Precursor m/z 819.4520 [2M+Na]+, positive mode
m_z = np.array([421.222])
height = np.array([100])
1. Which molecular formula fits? C22H30N4O3
2. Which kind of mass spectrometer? Bruker timsTOF Pro 2
3. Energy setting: stepped 20/40/60 eV
4. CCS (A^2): 286.0
